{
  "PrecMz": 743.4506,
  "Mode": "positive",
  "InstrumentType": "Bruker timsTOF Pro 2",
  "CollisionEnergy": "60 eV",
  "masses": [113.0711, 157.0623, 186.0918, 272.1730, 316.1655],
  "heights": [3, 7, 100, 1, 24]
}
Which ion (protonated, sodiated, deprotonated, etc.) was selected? [2M+H]+
Provide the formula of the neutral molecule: C21H29N3O3
Detected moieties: amide; carbamate; benzene ring; indole; piperazine
Deduced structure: CCCn1cc(C(=O)N2CCN(C(=O)OC(C)(C)C)CC2)c2ccccc21
